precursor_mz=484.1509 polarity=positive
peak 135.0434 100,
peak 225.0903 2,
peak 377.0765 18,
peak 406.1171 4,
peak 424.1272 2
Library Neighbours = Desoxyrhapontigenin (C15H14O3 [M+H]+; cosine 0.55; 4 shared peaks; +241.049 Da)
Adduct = [M+H]+
Neutral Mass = 483.1430
Candidate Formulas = C17H30N3O9PS (-0.9 ppm), C27H21N3O6 (+1.2 ppm), C20H24ClF2N7OS (+3.4 ppm); 172 CHNOPSFCl formulas within 5 ppm
Formula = C27H21N3O6
Precursor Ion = C27H22N3O6+
Smiles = O=C(Cn1c(=O)n(Cc2ccc3c(c2)OCO3)c(=O)c2oc3ccccc3c21)NCc1ccccc1
Instrument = Orbitrap ID-X
Collision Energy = NCE 15
